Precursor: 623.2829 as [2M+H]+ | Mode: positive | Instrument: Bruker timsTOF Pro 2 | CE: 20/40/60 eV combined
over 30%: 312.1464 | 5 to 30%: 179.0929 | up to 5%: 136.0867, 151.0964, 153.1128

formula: C16H17N5O2
rdbe: 11
smiles: Cc1nnc2n1CC(NC(=O)Cc1noc3ccccc13)CC2
